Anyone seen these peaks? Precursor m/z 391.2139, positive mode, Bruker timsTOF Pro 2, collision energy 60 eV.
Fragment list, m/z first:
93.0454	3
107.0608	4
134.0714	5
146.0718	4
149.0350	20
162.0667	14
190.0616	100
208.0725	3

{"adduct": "[M+H]+", "fragments": "190.0616 C9H8N3O2+; 162.0667 C8H8N3O+; 134.0714 C7H8N3+", "formula": "C23H26N4O2", "groups": "amide; benzene ring; pyridine; pyrazole", "smiles": "Cn1cc(C(=O)N2CC3(CCCCC3)C2c2ccccc2)c(=O)c2cnn(C)c21", "name": "1,7-dimethyl-5-{1-phenyl-2-azaspiro[3.5]nonane-2-carbonyl}-1H,4H,7H-pyrazolo[3,4-b]pyridin-4-one"}
